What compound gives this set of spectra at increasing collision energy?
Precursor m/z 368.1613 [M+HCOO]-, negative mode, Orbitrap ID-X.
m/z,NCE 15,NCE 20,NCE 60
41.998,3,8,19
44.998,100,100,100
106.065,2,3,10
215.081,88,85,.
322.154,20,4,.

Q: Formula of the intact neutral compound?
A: C19H21N3O2
Q: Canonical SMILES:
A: Cc1ccccc1NC(=O)NCC(O)c1ccc2c(ccn2C)c1
